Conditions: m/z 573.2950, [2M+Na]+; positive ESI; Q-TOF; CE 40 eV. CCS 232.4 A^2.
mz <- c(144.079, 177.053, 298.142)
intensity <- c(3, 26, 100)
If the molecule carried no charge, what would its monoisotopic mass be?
275.1521
Annotation, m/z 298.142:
C16H21NNaO3+
What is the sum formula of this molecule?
C16H21NO3
Tentative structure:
Cc1cccc(NC(=O)CC2(C(=O)O)CCCC2)c1C
